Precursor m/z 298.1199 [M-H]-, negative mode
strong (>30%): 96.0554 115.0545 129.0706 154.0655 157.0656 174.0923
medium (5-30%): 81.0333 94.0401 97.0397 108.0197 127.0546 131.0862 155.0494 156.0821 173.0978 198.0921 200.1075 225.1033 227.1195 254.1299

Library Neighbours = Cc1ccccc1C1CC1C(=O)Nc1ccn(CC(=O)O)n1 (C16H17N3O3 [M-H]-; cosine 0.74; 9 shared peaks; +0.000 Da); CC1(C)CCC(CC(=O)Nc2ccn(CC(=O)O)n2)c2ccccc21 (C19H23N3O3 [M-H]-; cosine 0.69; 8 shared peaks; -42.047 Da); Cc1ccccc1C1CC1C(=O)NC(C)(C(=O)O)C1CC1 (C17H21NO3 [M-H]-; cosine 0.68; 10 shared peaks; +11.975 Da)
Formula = C16H17N3O3
Precursor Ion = C16H16N3O3-
Smiles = O=C(O)Cn1cc(NC(=O)CC2CCc3ccccc32)cn1
Instrument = Bruker timsTOF Pro 2
Collision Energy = 40 eV
Ccs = 172.7
